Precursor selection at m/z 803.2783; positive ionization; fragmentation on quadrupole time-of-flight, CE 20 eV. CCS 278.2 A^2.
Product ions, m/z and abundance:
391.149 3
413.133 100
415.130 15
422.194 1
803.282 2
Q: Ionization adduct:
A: [2M+Na]+
Q: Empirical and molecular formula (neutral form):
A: C20H26N2O2S2
